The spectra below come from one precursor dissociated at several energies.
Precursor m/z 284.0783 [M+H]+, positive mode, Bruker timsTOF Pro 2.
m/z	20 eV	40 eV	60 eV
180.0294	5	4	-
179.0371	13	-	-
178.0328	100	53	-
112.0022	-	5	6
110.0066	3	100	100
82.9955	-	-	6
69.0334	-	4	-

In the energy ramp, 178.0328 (C9H8NOS+) starts as the base peak and 110.0066 (C5H4NS+) ends as it.
Write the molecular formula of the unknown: C13H17NO2S2. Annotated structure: CCCCS(=O)Cc1nc(-c2ccsc2)oc1C.
